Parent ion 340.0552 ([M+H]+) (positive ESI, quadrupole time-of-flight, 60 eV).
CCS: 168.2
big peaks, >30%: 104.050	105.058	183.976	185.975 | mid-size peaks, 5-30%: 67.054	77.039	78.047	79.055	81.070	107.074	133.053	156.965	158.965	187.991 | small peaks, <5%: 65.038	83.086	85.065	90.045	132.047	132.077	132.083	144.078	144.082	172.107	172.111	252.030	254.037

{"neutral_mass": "339.0470", "fragments": "183.976 C7H7BrN+, 107.074 C7H9N+, 105.058 C7H7N+, 104.050 C7H6N+, 79.055 C6H7+, 78.047 C6H6+, 77.039 C6H5+, 67.054 C5H7+", "formula": "C15H18BrNO3", "rdbe": "7", "groups": "carboxylic acid; amide; benzene ring; aryl bromide", "smiles": "Cc1ccc(NC(=O)CC2(C(=O)O)CCCC2)c(Br)c1", "name": "1-{[(2-bromo-4-methylphenyl)carbamoyl]methyl}cyclopentane-1-carboxylic acid"}
